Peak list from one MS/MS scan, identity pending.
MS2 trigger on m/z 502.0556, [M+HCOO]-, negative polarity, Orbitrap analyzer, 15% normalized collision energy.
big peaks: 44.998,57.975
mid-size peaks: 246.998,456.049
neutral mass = 457.0578
precursor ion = C19H18F2N3O7S2-
fragments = 456.049 C18H16F2N3O5S2-
neutral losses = CH2O2 (formic acid from the adduct) to 456.049
formula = C18H17F2N3O5S2
rdbe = 11
groups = alcohol; methoxy; aniline nitrogen; sulfonamide; benzene ring; aryl fluoride
smiles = COc1ccc(CN(c2ncns2)S(=O)(=O)c2cc(F)c(CO)cc2F)c(OC)c1
